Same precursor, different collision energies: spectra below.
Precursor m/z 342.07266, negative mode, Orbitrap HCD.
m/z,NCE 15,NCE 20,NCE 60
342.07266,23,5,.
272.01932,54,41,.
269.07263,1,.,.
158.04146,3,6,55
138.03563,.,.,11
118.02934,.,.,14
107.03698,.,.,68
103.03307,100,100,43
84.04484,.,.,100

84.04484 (C4H6NO-) becomes the base peak at high energy, while 103.03307 (C3H7N2S-) holds that role at low energy.
Adduct:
[M-H]-
Fragmentation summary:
272.01932 C11H8F2NO3S-; 138.03563 C7H5FNO-; 118.02934 C7H4NO-; 107.03698 C6H5NO-; 103.03307 C3H7N2S-; 84.04484 C4H6NO-
Deduce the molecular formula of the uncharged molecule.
C14H15F2N3O3S
Canonical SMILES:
CN=C1SC(CC(=O)Nc2ccc(OC(F)F)cc2)C(=O)N1C
